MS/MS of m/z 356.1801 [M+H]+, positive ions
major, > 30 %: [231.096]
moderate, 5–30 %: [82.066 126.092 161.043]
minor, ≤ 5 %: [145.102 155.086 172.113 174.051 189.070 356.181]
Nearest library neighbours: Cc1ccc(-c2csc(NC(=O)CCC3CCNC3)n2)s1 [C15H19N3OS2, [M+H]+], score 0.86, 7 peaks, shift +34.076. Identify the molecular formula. C20H25N3OS. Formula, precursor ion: C20H26N3OS+. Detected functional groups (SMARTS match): amide; secondary amine; benzene ring; pyrrolidine; thiazole. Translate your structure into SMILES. Cc1sc(NC(=O)CCC2CCNC2)nc1-c1ccc2c(c1)CCC2. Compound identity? N-[4-(2,3-dihydro-1H-inden-5-yl)-5-methyl-1,3-thiazol-2-yl]-3-(pyrrolidin-3-yl)propanamide. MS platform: Bruker timsTOF Pro 2. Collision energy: 20/40/60 eV combined. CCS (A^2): 197.5.
